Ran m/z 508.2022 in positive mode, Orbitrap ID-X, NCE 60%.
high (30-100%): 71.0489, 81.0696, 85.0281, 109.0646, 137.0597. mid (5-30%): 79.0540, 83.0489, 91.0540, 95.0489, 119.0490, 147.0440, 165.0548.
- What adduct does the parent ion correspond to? [M+NH4]+
- Provide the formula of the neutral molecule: C21H30O13
- What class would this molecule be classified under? Lipids and lipid-like molecules > Prenol lipids > Terpene glycosides
- Report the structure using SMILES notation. CC1=CC(=O)C2(OC3OC(C)C(O)C(O)C3O)C=COC(OC3OC(CO)C(O)C(O)C3O)C12
- What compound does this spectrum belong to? Teucardoside
- Natural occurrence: Teucrium polium, Teucrium hircanicum, Teucrium yemense
